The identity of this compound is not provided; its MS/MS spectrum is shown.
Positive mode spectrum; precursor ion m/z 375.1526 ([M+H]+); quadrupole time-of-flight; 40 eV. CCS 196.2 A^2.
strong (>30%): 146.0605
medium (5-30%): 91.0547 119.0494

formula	C20H20F2N2O3
smiles	FC(F)Oc1cccc(C2CN(Cc3ccc(OC)c(C#N)c3)CCO2)c1
